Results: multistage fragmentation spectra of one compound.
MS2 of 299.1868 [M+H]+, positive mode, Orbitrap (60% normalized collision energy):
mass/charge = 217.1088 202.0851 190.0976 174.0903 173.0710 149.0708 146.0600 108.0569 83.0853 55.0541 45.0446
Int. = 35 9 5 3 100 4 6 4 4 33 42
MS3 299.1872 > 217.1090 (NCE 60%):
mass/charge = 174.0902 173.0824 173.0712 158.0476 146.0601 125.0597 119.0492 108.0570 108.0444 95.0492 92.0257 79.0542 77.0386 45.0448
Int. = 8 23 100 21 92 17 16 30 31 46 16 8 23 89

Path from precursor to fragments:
C17H23N4O+ -(C6H10)-> C11H13N4O+
formula	C17H22N4O
smiles	COc1ccc(Nc2cc(NC3CCCCC3)ncn2)cc1
name	VUT-MK142
